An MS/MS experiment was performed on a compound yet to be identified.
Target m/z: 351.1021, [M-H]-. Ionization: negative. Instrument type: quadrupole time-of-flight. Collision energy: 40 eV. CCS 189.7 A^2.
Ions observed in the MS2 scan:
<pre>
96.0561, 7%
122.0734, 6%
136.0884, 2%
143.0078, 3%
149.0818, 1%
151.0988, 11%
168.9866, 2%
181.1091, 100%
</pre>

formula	C16H18ClFN4O2
smiles	Cc1nnc(C2OCCC2CNC(=O)Cc2ccc(F)cc2Cl)[nH]1
